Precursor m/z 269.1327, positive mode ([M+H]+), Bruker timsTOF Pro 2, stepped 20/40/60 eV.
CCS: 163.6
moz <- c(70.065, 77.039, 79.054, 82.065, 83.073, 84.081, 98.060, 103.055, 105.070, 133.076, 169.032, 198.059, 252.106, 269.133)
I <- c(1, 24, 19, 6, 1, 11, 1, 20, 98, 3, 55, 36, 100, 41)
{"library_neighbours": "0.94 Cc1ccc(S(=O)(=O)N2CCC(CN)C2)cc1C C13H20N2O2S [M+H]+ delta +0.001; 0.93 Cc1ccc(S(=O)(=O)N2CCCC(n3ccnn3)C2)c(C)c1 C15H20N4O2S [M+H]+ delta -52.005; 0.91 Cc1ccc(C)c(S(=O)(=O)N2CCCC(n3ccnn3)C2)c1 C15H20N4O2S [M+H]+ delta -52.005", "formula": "C13H20N2O2S", "smiles": "Cc1ccc(S(=O)(=O)N2CCCC2CN)c(C)c1", "name": "1-[1-(2,4-dimethylbenzenesulfonyl)pyrrolidin-2-yl]methanamine"}
